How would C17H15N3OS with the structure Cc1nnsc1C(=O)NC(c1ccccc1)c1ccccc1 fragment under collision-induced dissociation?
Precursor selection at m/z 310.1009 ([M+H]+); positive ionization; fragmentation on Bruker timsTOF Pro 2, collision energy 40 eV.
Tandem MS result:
167.0866 100 C13H11+
165.0707 27 C13H9+
152.0632 24
101.0177 15 C3H5N2S+
151.0555 2
Ion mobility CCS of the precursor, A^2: 175.8
